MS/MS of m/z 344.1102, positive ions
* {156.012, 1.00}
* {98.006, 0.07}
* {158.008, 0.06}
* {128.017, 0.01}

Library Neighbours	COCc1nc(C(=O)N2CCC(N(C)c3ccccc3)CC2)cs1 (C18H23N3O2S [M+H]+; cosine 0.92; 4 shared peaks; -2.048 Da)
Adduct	[M+H]+
Neutral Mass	343.1024
Formula	C14H21N3O3S2
Smiles	COCc1nc(C(=O)N2CSCC2C(=O)NC(C)(C)C)cs1
Instrument	Bruker timsTOF Pro 2
Collision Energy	60 eV
Ccs	178.4
